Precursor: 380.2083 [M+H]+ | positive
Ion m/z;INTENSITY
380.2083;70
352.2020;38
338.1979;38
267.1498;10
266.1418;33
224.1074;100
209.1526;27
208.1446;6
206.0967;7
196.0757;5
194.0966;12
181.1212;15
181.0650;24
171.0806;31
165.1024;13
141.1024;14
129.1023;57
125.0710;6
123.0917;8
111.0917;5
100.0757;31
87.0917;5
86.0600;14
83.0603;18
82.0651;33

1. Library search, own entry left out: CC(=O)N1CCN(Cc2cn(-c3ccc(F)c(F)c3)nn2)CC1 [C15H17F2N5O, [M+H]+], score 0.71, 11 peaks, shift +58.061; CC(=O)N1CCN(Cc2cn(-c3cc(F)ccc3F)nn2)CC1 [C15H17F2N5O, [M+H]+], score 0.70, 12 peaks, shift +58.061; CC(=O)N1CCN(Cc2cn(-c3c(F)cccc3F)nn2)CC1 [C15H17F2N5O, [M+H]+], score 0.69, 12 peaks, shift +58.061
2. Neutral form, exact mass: 379.2008
3. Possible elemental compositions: C21H25N5O2 (+0.5 ppm), C16H25F4N5O (+4.0 ppm), C20H29NO6 (+4.1 ppm); 23 CHNOPSFCl formulas within 5 ppm
4. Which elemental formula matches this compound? C21H25N5O2
5. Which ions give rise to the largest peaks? 338.1979 C19H24N5O+, 171.0806 C12H11O+, 141.1024 C7H13N2O+, 129.1023 C6H13N2O+, 100.0757 C5H10NO+, 86.0600 C4H8NO+, 83.0603 C4H7N2+, 82.0651 C5H8N+
6. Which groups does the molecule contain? amide, tertiary amine, benzene ring, piperazine
7. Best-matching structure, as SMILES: c1(CN2CCN(C(C)=O)CC2)cn(CCOc2cccc3ccccc23)nn1
8. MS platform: Orbitrap ID-X
9. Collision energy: 20% (normalized)
